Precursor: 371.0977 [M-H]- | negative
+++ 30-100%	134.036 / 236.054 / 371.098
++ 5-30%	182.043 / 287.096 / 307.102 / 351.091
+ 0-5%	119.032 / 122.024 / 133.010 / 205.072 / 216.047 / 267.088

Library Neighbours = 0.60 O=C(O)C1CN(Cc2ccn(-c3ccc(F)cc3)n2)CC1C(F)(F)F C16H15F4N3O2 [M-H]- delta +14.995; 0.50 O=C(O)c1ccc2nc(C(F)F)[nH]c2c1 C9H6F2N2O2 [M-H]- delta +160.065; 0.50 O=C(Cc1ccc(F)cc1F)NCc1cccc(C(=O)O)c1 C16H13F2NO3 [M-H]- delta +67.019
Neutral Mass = 372.1045
Formula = C15H15F3N4O4
Precursor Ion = C15H14F3N4O4-
Fragments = 351.091 C15H13F2N4O4-; 307.102 C14H13F2N4O2-; 236.054 C9H9F3NO3-; 205.072 C9H9N4O2-; 182.043 C6H7F3NO2-; 134.036 C6H4N3O-
Neutral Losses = FH (hydrogen fluoride) to 351.091
Smiles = O=C(O)C1CN(C(=O)CCn2nc3ccccn3c2=O)CC1C(F)(F)F
Instrument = Bruker timsTOF Pro 2
Collision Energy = 20 eV
Ccs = 174.5
